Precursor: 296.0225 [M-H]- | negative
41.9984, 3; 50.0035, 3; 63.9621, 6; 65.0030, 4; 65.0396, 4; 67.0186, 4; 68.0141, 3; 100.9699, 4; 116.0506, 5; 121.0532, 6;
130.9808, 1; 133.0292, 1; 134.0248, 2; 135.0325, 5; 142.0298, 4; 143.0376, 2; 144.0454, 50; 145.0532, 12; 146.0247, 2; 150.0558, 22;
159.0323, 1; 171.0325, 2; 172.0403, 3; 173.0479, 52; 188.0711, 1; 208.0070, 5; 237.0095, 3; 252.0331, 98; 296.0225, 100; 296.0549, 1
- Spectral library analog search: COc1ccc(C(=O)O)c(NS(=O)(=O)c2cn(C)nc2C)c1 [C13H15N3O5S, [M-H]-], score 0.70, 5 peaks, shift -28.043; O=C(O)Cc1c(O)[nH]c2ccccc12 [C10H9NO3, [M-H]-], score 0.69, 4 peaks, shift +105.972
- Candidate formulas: C9H9F2NO8 (+0.5 ppm), C6H14Cl2FN3O5 (+1.1 ppm), C13H12FNO2S2 (+1.4 ppm), C10H13F2NO3S2 (-2.4 ppm), C12H11NO6S (-3.1 ppm); 27 CHNOPSFCl formulas within 5 ppm
- Top-ranked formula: C12H11NO6S
- Substructures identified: carboxylic acid; methoxy; aniline nitrogen; sulfonamide; benzene ring; furan
- What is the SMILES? COc1ccc(C(=O)O)c(NS(=O)(=O)c2ccoc2)c1
- What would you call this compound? 2-(furan-3-sulfonamido)-4-methoxybenzoic acid
- Which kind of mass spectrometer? Orbitrap ID-X, MSn scans merged into one pseudo-MS2
- Which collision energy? stepped or merged NCE 20/30/40/60
